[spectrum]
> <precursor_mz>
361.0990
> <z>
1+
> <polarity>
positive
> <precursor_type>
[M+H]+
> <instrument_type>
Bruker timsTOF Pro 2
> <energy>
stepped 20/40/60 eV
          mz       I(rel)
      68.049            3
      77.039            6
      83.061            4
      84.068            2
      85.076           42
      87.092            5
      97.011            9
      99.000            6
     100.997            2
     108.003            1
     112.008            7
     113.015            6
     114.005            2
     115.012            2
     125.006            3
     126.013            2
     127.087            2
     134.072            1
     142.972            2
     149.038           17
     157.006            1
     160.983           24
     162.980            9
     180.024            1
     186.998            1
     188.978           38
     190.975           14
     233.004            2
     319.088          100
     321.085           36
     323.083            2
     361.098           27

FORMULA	C15H21ClN2O4S
SMILES	CCOc1cc(C)c(Cl)cc1S(=O)(=O)N1CCN(C(C)=O)CC1
